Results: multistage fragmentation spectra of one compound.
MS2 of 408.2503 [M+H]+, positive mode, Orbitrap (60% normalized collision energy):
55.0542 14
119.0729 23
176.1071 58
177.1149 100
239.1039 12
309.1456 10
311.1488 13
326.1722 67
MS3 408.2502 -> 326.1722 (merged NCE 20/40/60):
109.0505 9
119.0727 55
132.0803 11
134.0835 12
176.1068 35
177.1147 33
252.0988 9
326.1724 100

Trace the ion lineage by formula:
C22H30N7O+ -(C6H10)-> C16H20N7O+
Formula	C22H29N7O
Smiles	Cc1cc(N2CCOCC2)ccc1Nc1nc(NC2CCCCC2)c2[nH]cnc2n1
